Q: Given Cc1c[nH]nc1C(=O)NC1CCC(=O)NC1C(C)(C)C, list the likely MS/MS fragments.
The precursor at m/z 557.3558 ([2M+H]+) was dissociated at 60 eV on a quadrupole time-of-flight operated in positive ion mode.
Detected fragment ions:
strong (>30%): 109.040 [C5H5N2O+] 261.172
medium (5-30%): 84.045 [C4H6NO+] 98.061 [C5H8NO+] 109.101 [C8H13+] 126.066 [C5H8N3O+] 137.096 [C9H13O+] 154.122 171.150 [C9H19N2O+] 279.181
weak (<5%): 72.045 [C3H6NO+] 95.085 136.114 [C9H14N+] 164.086 [C10H12O2+] 192.077
CCS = 236.7
